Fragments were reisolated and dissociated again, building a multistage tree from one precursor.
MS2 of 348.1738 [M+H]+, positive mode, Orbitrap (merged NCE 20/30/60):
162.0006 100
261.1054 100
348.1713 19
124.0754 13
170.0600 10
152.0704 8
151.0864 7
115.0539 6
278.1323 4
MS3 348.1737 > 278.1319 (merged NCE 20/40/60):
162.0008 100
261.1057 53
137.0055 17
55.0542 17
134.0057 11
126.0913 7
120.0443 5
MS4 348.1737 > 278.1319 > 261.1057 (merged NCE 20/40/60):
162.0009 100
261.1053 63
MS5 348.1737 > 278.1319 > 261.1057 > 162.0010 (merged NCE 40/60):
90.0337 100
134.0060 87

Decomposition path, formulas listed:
C18H26N3O2S+ -(C4H6O)-> C14H20N3OS+ -(H3N)-> C14H17N2OS+ -(C6H13N)-> C8H4NOS+
Molecular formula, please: C18H25N3O2S. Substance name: N-[4-(1-azepanylcarbonyl)phenyl]-N'-isobutyrylthiourea. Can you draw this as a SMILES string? CC(C)C(=O)NC(=S)Nc1ccc(C(=O)N2CCCCCC2)cc1.
